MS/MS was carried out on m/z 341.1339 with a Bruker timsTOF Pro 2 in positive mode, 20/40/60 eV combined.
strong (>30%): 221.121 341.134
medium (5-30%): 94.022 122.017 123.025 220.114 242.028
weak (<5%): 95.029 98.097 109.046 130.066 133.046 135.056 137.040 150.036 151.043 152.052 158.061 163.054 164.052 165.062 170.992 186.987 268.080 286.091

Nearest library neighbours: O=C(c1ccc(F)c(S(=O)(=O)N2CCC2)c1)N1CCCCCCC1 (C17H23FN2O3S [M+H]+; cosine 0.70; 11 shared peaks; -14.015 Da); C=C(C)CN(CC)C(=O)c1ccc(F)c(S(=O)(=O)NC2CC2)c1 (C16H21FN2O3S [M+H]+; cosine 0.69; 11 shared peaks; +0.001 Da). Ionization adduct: [M+H]+. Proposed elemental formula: C16H21FN2O3S. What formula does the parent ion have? C16H22FN2O3S+. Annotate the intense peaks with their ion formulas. 242.028 C10H9FNO3S+; 220.114 C13H15FNO+; 150.036 C8H8NS+; 123.025 C7H4FO+; 122.017 C7H3FO+; 109.046 C7H6F+; 95.029 C6H4F+; 94.022 C6H3F+. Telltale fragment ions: 109.046 = fluorobenzyl. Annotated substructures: amide, sulfonamide, benzene ring, aryl fluoride. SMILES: O=C(c1ccc(F)c(S(=O)(=O)NC2CC2)c1)N1CCCCCC1.
